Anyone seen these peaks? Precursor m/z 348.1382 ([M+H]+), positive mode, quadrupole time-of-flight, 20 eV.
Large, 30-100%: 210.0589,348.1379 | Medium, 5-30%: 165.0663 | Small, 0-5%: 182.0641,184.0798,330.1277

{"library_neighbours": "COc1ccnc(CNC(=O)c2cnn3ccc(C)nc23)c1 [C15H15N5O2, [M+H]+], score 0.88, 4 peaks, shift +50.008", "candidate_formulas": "C17H21N3O3S (+1.6 ppm), C22H18FNO2 (-3.6 ppm), C12H21F4N3O2S (+5.4 ppm); 72 CHNOPSFCl formulas within 10 ppm", "formula": "C17H21N3O3S", "groups": "amide, pyridine, thiazole", "smiles": "Cc1nc(C2CCCOC2)sc1C(=O)N(C)Cc1cccc(=O)[nH]1"}
